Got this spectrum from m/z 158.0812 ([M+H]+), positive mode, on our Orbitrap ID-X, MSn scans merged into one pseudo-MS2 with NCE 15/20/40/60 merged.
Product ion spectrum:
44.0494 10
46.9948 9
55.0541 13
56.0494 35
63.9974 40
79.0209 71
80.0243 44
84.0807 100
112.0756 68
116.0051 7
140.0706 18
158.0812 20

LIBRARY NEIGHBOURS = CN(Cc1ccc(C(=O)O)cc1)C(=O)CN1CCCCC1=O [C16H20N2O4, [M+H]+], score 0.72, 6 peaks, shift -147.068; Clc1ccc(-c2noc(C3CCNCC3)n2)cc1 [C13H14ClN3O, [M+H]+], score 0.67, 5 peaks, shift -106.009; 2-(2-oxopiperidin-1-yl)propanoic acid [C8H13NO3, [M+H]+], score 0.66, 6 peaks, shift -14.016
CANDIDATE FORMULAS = C7H11NO3 (+0.2 ppm)
FORMULA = C7H11NO3
NEUTRAL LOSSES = H2O (water) to 140.0706; CH2O2 (formic acid (or H2O + CO)) to 112.0756
RDBE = 3
SMILES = O=C(O)CN1CCCCC1=O
NAME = (2-oxopiperidin-1-yl)acetic acid
